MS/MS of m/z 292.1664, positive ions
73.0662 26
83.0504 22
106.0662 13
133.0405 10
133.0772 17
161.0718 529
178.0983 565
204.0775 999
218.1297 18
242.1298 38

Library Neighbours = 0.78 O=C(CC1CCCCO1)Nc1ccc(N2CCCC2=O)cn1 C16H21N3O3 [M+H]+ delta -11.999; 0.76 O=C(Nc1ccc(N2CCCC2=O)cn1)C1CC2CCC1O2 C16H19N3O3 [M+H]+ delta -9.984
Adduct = [M+H]+
Candidate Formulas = C8H21N9OS (+0.5 ppm), C15H21N3O3 (+2.9 ppm), C8H18FN9O2 (+8.2 ppm), C12H25N3O3S (-8.7 ppm), C15H24ClF2N (+8.9 ppm); 15 CHNOPSFCl formulas within 10 ppm
Formula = C15H21N3O3
Fragments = 204.0775 C10H10N3O2+, 178.0983 C9H12N3O+, 161.0718 C9H9N2O+
Name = 3-methoxy-3-methyl-N-[5-(2-oxopyrrolidin-1-yl)pyridin-2-yl]butanamide
Smiles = COC(C)(C)CC(=O)Nc1ccc(N2CCCC2=O)cn1
Instrument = Bruker timsTOF Pro 2
Collision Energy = 40 eV
Ccs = 172.2
